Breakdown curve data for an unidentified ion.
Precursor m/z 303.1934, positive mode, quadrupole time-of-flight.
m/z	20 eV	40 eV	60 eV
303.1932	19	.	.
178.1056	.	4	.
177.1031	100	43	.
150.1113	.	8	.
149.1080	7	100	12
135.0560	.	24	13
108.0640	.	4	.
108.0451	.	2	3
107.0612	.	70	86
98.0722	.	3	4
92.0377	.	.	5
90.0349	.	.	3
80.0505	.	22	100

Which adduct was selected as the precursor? [M+H]+. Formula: C15H22N6O. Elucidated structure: CCCn1ncc(C(=O)NCc2nnc(C)n2C)c1C1CC1.
